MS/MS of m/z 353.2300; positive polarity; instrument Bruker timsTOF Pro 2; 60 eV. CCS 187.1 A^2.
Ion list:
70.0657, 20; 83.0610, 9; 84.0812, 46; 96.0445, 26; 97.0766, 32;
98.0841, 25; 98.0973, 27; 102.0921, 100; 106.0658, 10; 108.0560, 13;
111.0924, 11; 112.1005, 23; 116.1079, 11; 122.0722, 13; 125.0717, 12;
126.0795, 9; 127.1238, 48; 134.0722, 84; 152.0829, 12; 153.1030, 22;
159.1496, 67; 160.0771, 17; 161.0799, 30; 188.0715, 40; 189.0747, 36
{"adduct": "[M+H]+", "precursor_ion": "C16H29N6O3+", "fragments": "159.1496 C8H19N2O+, 134.0722 C7H8N3+, 102.0921 C5H12NO+", "formula": "C16H28N6O3", "groups": "methoxy; tertiary amine; urea; piperazine", "smiles": "COCCN1CCN(C(=O)NCc2nnc(C3CCCO3)[nH]2)CC1C"}
